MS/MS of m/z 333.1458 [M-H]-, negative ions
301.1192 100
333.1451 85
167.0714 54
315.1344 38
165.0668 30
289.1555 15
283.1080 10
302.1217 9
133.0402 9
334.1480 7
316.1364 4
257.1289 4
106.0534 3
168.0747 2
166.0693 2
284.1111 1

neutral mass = 334.1529
candidate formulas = C17H22N2O5 (+0.6 ppm), C23H20F2 (-0.7 ppm), C16H25F2O3P (+6.4 ppm); 50 CHNOPSFCl formulas within 10 ppm
formula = C17H22N2O5
smiles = COC(=O)Nc1ccc(NC(=O)CC2(C(=O)O)CCCCC2)cc1
instrument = Bruker timsTOF Pro 2
collision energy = 20 eV
ccs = 187.6
